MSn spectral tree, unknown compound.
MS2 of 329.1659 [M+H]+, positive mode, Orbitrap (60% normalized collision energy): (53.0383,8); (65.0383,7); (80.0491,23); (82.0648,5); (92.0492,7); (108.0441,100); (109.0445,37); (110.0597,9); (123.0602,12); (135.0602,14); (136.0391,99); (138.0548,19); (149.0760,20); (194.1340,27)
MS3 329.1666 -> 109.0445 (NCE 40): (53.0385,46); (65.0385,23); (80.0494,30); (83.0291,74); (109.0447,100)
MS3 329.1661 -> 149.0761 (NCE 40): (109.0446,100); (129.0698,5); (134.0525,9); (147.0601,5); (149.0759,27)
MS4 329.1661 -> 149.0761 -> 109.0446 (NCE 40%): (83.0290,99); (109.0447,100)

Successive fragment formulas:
C19H22FN2O2+ -(C12H16N2O2)-> C7H6F+
C19H22FN2O2+ -(C9H12N2O2)-> C10H10F+ -(C3H4)-> C7H6F+
{"formula": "C19H21FN2O2", "smiles": "Cc1cc(=O)[nH]cc1C(=O)N1CCCC(c2ccc(F)cc2)CC1"}
